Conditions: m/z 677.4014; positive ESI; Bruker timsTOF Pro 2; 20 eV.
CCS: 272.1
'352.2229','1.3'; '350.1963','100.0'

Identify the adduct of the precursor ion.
[2M+Na]+
Neutral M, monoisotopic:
327.2059
Elemental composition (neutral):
C18H25N5O
Annotated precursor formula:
C36H50N10NaO2+
Label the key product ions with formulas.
350.1963 C18H25N5NaO+
Double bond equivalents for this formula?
9
